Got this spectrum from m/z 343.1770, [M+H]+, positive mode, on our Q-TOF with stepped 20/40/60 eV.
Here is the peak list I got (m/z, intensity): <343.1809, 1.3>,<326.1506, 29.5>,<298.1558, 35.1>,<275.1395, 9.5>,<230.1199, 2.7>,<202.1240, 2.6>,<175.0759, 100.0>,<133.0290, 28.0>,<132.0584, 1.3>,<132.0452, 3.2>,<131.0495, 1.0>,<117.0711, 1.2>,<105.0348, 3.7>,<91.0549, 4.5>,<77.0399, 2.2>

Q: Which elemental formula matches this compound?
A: C18H22N4O3
Q: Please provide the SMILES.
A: C(=O)(NCC(=O)NCc1ccc(OC)cc1)C1CCc2[nH]ncc2C1
